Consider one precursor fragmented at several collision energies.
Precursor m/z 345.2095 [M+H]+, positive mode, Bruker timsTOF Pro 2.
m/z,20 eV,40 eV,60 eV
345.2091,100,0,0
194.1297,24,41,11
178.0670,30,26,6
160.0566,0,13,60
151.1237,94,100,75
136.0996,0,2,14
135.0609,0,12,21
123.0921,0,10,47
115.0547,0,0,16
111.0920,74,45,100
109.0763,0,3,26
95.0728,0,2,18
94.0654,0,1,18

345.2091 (C19H26FN4O+) is most intense at low collision energy but is overtaken by 111.0920 (C6H11N2+) at high collision energy.
Q: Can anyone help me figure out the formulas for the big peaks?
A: 194.1297 C10H16N3O+; 178.0670 C10H9FNO+; 160.0566 C10H7FN+; 136.0996 C8H12N2+; 135.0609 C9H8F+; 123.0921 C7H11N2+; 115.0547 C9H7+; 111.0920 C6H11N2+
Q: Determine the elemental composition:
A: C19H25FN4O
Q: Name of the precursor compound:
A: 6-fluoro-N-[1-(1,3,5-trimethyl-1H-pyrazol-4-yl)propyl]-1,2,3,4-tetrahydroisoquinoline-2-carboxamide
Q: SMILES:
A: CCC(NC(=O)N1CCc2cc(F)ccc2C1)c1c(C)nn(C)c1C
